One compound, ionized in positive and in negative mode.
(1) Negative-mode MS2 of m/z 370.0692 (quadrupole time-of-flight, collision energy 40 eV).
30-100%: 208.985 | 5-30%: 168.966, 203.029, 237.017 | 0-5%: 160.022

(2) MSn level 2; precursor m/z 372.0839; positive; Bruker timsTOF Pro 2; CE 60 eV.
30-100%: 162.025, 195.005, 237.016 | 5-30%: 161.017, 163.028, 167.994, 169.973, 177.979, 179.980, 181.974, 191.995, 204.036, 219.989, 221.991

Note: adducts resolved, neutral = 371.0765 from 370.0692 as [M-H]-; 371.0766 from 372.0839 as [M+H]+.
MolecularFormula: C18H17N3O2S2
MS2 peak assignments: from the [M+H]+ precursor, 237.016 C10H9N2OS2+, 221.991 C9H6N2OS2+, 204.036 C10H8N2OS+, 195.005 C8H7N2S2+, 162.025 C8H6N2S+
Annotated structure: Cc1cccc(NC(=O)Cc2nc3sc4c(c3c(=O)[nH]2)CCCS4)c1
